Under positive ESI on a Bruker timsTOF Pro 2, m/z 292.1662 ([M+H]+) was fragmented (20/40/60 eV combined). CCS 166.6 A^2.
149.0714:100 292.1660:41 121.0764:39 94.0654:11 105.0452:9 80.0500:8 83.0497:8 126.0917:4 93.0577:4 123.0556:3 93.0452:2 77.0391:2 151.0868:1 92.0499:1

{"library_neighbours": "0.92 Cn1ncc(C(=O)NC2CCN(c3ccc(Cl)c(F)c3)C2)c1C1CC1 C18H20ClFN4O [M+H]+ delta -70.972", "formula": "C15H21N3O3", "precursor_ion": "C15H22N3O3+", "rdbe": "7", "smiles": "Cn1ncc(C(=O)N2CCOC3(CCOC3)C2)c1C1CC1"}
